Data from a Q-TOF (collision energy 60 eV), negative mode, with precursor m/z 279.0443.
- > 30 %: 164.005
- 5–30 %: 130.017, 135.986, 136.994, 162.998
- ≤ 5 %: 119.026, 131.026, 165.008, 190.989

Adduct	[M-H]-
Neutral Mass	280.0518
Precursor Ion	C12H11N2O4S-
Formula	C12H12N2O4S
Rdbe	8
Smiles	COc1ccc2nc(NC(=O)CCC(=O)O)sc2c1
